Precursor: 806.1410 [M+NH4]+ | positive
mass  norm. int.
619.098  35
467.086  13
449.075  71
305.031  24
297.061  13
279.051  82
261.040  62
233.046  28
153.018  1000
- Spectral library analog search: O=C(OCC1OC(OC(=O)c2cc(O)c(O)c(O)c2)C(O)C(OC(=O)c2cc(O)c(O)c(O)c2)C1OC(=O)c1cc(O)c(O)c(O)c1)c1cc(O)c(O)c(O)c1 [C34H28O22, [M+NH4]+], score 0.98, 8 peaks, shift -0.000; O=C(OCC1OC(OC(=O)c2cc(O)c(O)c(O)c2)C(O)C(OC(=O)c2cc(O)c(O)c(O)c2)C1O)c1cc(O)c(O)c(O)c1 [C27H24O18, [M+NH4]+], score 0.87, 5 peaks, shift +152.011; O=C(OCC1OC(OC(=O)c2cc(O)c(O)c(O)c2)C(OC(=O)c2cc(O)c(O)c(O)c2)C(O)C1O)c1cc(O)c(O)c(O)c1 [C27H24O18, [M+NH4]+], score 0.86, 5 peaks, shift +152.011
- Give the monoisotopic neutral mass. 788.1072
- Candidate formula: C34H28O22
- Neutral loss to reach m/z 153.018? C27H27NO18
- How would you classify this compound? Tannins
- Classify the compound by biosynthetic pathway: Shikimates and Phenylpropanoids / Phenolic acids (C6-C1)
- Resolved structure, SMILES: O=C(OCC1OC(OC(=O)c2cc(O)c(O)c(O)c2)C(OC(=O)c2cc(O)c(O)c(O)c2)C(O)C1OC(=O)c1cc(O)c(O)c(O)c1)c1cc(O)c(O)c(O)c1
- Which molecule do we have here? 1,2,4,6-tetragalloylglucose
- Which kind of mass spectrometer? Orbitrap ID-X
- Energy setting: 20% (normalized)
